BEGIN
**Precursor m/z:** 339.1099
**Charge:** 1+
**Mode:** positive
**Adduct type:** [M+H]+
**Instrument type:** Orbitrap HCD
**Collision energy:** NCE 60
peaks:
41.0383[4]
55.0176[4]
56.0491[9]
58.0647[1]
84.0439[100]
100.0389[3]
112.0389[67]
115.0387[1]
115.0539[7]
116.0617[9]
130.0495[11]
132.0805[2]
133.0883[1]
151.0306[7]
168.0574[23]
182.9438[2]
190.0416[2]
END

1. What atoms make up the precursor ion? C16H20ClN2O4+
2. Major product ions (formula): 168.0574 C9H11ClN+; 112.0389 C5H6NO2+; 84.0439 C4H6NO+
3. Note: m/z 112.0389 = C5H6NO2+
4. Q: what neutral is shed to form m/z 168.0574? C7H9NO4
5. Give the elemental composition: C16H19ClN2O4
6. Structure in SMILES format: COC(C)(CNC(=O)CN1C(=O)CCC1=O)c1cccc(Cl)c1
